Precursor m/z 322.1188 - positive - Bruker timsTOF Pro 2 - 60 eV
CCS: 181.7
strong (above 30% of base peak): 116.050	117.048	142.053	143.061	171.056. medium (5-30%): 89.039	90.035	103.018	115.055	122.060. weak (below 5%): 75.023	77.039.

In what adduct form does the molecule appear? [M+H]+
Elemental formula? C18H15N3O3
Predicted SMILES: COC(=O)c1ccc(NC(=O)c2ccc(-n3cccn3)cc2)cc1
What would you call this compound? methyl 4-[4-(1H-pyrazol-1-yl)benzamido]benzoate
